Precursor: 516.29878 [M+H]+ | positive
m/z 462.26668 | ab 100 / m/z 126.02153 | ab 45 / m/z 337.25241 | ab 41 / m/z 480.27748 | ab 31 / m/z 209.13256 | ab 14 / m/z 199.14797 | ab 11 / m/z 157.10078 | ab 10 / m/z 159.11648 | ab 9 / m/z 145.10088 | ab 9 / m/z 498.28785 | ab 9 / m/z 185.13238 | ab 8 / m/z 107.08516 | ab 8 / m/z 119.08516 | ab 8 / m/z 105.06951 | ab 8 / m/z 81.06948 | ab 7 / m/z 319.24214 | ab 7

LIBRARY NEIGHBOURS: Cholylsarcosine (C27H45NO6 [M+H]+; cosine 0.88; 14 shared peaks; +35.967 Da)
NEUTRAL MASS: 515.2917
FORMULA: C26H45NO7S
FRAGMENTS: 462.26668 C26H40NO4S+, 337.25241 C24H33O+, 126.02153 C2H8NO3S+
NP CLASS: Terpenoids > Steroids > Cholane steroids
SMILES: CC(CCC(=O)NCCS(=O)(=O)O)C1CCC2C3C(O)CC4CC(O)CCC4(C)C3CC(O)C12C
NAME: Taurocholic acid
INSTRUMENT: Orbitrap ID-X
COLLISION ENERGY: merged NCE 15/20/60
